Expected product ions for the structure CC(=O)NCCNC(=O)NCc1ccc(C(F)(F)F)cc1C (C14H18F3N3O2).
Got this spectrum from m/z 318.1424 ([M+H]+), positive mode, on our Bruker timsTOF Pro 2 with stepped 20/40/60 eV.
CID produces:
86.060: 69; 87.056: 65; 103.087: 24; 129.066: 11; 133.045: 14; 173.058: 100; 190.084: 22; 259.106: 4
